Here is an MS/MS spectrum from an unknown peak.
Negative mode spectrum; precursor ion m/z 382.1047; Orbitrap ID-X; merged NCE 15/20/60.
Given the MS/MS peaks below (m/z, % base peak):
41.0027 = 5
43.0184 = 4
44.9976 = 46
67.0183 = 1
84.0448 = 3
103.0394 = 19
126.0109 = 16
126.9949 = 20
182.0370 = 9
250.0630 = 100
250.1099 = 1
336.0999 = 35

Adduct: [M+HCOO]-
Formula: C17H20ClNO4
Groups: amide; alcohol; benzene ring; furan; aryl chloride
Smiles: CC(C)(Oc1ccc(Cl)cc1)C(=O)NCCC(O)c1ccco1
